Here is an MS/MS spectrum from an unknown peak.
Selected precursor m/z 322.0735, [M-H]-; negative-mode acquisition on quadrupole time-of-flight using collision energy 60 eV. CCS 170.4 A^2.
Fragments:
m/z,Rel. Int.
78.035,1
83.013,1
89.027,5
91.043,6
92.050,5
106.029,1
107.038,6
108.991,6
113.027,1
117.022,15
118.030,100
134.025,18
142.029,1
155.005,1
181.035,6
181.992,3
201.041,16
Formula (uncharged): C13H16F3NO3S. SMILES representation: CC(C)(C)S(=O)(=O)c1ccc(NC(=O)CC(F)(F)F)cc1.
